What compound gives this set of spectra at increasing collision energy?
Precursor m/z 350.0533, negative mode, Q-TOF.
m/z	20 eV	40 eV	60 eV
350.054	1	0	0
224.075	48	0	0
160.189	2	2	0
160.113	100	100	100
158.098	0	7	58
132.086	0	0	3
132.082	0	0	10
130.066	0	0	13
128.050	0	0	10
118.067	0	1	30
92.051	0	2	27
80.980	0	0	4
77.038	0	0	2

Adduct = [M-H]-
Fragments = 224.075 C11H14NO2S-, 160.113 C11H14N-, 158.098 C11H12N-, 130.066 C9H8N-, 118.067 C8H8N-, 92.051 C6H6N-
Formula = C16H17NO4S2
Smiles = O=C(O)c1csc(S(=O)(=O)N(CC2CCC2)c2ccccc2)c1
